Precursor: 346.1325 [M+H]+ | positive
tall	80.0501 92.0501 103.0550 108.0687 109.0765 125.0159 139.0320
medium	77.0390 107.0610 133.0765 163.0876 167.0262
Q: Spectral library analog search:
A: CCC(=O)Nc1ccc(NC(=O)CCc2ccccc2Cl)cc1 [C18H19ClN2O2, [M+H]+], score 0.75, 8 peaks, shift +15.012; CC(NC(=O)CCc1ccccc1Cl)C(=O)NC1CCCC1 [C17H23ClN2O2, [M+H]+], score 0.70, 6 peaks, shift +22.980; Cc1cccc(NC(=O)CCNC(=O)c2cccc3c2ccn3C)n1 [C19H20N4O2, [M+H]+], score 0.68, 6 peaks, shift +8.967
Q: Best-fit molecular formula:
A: C18H20ClN3O2
Q: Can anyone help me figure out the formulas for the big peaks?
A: 139.0320 C8H8Cl+, 125.0159 C7H6Cl+, 109.0765 C6H9N2+, 103.0550 C8H7+, 92.0501 C6H6N+
Q: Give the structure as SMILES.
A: O=C(CCc1cccc(Cl)c1)NCCC(=O)NCc1ccncc1
Q: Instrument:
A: Bruker timsTOF Pro 2
Q: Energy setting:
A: 60 eV
Q: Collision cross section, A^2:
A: 171.6
